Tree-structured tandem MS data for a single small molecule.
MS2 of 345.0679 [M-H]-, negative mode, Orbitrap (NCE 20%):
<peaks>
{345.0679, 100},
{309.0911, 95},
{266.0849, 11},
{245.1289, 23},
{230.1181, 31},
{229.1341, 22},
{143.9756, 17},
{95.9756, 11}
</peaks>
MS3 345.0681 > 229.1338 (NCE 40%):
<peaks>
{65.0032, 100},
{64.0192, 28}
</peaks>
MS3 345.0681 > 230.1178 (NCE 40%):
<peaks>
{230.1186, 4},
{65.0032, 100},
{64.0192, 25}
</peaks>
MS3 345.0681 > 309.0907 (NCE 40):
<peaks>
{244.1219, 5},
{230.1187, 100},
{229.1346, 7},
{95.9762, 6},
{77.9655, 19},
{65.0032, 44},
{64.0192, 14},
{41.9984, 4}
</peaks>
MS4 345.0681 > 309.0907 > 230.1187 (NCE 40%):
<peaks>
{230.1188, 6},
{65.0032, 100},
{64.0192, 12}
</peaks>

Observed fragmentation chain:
C14H18ClN2O4S- -(ClH2NO2S)-> C14H16NO2-
C14H18ClN2O4S- -(ClH)-> C14H17N2O4S- -(HNO2S)-> C14H16NO2-
Formula	C14H19ClN2O4S
Smiles	CC(NC(=O)c1cc(S(N)(=O)=O)c(Cl)o1)C1CC2CCC1C2
